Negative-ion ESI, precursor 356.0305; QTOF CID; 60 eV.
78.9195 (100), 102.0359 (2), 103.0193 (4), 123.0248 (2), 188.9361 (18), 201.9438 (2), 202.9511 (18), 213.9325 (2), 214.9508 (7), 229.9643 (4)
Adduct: [M-H]-
Formula: C15H17BrFNO3
Precursor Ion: C15H16BrFNO3-
Diagnostic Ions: 78.9195 = bromide
Smiles: O=C(NC1COc2cc(F)c(Br)cc21)C1(O)CCCCC1
Name: N-(5-bromo-6-fluoro-2,3-dihydro-1-benzofuran-3-yl)-1-hydroxycyclohexane-1-carboxamide
